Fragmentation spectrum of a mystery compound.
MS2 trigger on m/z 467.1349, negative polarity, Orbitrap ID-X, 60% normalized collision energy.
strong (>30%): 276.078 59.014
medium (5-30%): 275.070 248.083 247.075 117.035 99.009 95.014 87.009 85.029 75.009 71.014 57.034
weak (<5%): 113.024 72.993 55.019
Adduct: [M-H]-
Formula: C25H24O9
Smiles: COc1c(-c2ccccc2)cc(OC2OC(C(=O)O)C(O)C(O)C2O)c(-c2ccccc2)c1O
Name: Echoside B
